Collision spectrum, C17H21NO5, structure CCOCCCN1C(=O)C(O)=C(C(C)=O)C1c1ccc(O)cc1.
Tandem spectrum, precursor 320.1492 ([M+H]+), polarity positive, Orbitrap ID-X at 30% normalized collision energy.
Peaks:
质荷比, 相对强度, 归属
85.065, 6, C5H9O+
104.106, 19, C5H14NO+
147.044, 40, C9H7O2+
186.091, 14, C12H12NO+
189.054, 62, C11H9O3+
202.086, 9, C12H12NO2+
231.089, 100, C13H13NO3+
232.096, 61, C13H14NO3+
274.107, 95, C15H16NO4+
